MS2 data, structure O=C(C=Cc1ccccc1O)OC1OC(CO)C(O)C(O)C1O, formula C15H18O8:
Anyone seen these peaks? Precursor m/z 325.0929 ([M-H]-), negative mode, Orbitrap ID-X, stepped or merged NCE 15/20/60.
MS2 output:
# Major
119.0500 [C8H7O-]	163.0399 [C9H7O3-]
# Moderate
325.0909 [C15H17O8-]
